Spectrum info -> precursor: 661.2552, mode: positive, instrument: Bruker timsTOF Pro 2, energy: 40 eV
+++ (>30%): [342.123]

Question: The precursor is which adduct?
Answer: [2M+Na]+
Question: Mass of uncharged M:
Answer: 319.1332
Question: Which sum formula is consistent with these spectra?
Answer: C16H18FN3O3
Question: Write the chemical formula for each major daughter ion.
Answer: 342.123 C16H18FN3NaO3+
Question: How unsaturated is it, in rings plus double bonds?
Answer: 9
